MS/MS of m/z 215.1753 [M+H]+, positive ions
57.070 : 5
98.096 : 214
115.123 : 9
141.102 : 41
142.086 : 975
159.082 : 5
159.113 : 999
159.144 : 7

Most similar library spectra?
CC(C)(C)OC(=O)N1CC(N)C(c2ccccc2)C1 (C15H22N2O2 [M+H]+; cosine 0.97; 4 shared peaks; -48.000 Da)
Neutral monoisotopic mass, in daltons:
214.1681
Formulas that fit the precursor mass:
C11H22N2O2 (-0.5 ppm)
Which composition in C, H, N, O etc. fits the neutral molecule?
C11H22N2O2
Identify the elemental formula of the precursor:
C11H23N2O2+
Identify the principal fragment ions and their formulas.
159.113 C7H15N2O2+, 142.086 C7H12NO2+, 98.096 C6H12N+
Chemical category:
Organoheterocyclic compounds / Piperidines
Give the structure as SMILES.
CC(C)(C)OC(=O)N1CCC(CN)CC1
Instrument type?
Orbitrap ID-X
CE:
15% (normalized)
